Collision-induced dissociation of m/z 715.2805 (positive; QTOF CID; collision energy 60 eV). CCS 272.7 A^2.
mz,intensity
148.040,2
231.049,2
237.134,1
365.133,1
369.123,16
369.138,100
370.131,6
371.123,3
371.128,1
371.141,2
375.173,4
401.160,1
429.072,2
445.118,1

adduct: [2M+Na]+
formula: C17H22N4O2S
smiles: CC1CCCCC1OCCNC(=O)c1cnc(-c2ncccn2)s1
